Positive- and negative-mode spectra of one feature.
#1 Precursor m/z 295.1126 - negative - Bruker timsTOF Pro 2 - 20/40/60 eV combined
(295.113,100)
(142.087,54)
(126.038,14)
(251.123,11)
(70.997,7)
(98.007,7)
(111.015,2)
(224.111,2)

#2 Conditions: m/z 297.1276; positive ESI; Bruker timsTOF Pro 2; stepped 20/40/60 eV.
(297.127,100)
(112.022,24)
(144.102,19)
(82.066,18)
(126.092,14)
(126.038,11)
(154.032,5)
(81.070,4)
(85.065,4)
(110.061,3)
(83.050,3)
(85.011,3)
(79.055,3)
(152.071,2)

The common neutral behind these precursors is 296.1199 from 295.1126 as [M-H]-, 296.1203 from 297.1276 as [M+H]+.
formula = C14H20N2O3S
fragments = from the [M+H]+ precursor, 144.102 C7H14NO2+; 126.092 C7H12NO+; 126.038 C6H8NS+; 112.022 C5H6NS+; 82.066 C5H8N+
smiles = Cc1ncsc1CCC(=O)N1CCC(CC(=O)O)CC1
